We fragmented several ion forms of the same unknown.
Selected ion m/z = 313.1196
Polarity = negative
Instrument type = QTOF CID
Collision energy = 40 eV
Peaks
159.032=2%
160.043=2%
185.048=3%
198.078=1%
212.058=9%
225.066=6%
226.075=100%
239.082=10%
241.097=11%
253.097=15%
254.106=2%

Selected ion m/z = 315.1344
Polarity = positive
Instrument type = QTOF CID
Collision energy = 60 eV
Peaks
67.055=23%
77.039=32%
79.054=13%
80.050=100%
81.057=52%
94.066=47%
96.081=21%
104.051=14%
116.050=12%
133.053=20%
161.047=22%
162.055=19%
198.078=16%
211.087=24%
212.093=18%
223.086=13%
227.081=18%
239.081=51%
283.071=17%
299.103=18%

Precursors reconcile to 314.1269 from 313.1196 as [M-H]-, 314.1271 from 315.1344 as [M+H]+.
Composition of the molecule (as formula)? C17H18N2O4
Major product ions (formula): from the [M-H]- precursor, 253.097 C15H13N2O2-; 241.097 C14H13N2O2-; 239.082 C14H11N2O2-; 226.075 C13H10N2O2-; 212.058 C12H8N2O2-
Proposed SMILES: COc1ccc(C=Cc2ncc(C(=O)O)c(C(C)C)n2)cc1O
Identity: 2-[2-(3-hydroxy-4-methoxyphenyl)ethenyl]-4-(propan-2-yl)pyrimidine-5-carboxylic acid
